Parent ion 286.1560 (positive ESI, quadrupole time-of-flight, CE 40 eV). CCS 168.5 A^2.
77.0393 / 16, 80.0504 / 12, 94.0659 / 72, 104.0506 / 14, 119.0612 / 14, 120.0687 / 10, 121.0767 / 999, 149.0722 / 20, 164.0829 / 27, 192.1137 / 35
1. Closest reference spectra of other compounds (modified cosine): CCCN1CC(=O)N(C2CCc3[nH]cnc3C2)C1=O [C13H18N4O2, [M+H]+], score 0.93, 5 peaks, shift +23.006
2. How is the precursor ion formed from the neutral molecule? [M+H]+
3. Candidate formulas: C15H24ClNO2 (-2.9 ppm), C16H19N3O2 (+3.5 ppm), C13H23N3O2S (-8.3 ppm); 20 CHNOPSFCl formulas within 10 ppm
4. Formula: C16H19N3O2
5. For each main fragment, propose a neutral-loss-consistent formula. 192.1137 C10H14N3O+, 121.0767 C7H9N2+, 94.0659 C6H8N+
6. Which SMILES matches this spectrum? c1ccccc1OCCNC(=O)C1CCCc2[nH]ncc21
7. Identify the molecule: N-(2-phenoxyethyl)-4,5,6,7-tetrahydro-1H-indazole-4-carboxamide
